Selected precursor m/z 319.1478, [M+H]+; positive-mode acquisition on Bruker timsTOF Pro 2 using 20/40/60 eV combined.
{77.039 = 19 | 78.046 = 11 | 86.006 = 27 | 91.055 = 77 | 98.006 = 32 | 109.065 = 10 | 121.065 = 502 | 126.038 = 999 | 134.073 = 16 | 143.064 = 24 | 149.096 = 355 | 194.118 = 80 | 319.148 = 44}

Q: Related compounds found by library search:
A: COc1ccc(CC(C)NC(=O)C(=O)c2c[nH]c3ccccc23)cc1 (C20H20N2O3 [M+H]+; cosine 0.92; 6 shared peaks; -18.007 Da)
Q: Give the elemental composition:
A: C17H22N2O2S
Q: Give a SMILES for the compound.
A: CCC(C(=O)NC(C)(C)c1nccs1)c1ccc(OC)cc1
